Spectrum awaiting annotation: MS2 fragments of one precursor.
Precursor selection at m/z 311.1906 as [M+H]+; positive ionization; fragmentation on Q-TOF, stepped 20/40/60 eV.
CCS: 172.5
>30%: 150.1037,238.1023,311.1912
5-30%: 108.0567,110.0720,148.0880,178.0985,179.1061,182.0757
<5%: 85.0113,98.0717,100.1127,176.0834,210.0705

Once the [M+H]+ adduct is accounted for, M = 311.1906 - 1.0073 = 310.1833 Da.
Accurate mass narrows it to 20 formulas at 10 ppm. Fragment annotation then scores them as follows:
C15H26N4OS +1.9 ppm, 100%
C10H21F3N8 -2.6 ppm, 44%
C14H28ClFN2O2 +3.2 ppm, 41%
C12H24F2N4O3 +5.4 ppm, 44%
C15H23FN4O2 +9.1 ppm, 63%
m/z 238.1023 cannot arise from C15H23FN4O2, but from C15H26N4OS it is readily C11H16N3OS+.
Fragment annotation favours C15H26N4OS, with a +1.9 ppm error and RDBE of 5.
Sub-formulas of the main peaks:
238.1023 C11H16N3OS+, loss of diethylamine (C4H11N)
182.0757 C8H12N3S+, loss of C7H15NO
150.1037 C8H12N3+, loss of C7H15NOS
148.0880 C8H10N3+, loss of C7H17NOS
108.0567 C5H6N3+, loss of C10H21NOS
Matched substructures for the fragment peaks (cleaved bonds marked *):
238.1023 *CCSC1CCCN(c2cnn(C)c2)C1=O
108.0567 *CN(*)c1cnn(C)c1
The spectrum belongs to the C15H26N4OS compound CCN(CC)CCSC1CCCN(c2cnn(C)c2)C1=O.
